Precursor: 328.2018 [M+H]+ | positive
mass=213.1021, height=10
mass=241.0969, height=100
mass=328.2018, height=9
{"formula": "C19H25N3O2", "fragments": "241.0969 C14H13N2O2+; 213.1021 C13H13N2O+", "groups": "amide, benzene ring", "smiles": "Cc1ccc(-c2ccc(=O)n(CC(=O)NCCC(C)C)n2)cc1C", "instrument": "Orbitrap ID-X", "collision_energy": "15% (normalized)"}
